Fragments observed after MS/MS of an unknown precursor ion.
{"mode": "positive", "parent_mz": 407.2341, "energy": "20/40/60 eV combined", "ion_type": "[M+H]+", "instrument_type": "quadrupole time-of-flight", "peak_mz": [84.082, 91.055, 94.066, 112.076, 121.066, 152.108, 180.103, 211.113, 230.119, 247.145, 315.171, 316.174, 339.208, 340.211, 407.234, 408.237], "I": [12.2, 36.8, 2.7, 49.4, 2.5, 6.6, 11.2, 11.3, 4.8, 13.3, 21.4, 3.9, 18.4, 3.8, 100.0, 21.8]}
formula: C25H30N2O3
groups: amide, benzene ring, piperidine
smiles: c1cc(OCc2ccccc2)ccc1CCNC(=O)C1CCN(C(=O)C2CC2)CC1
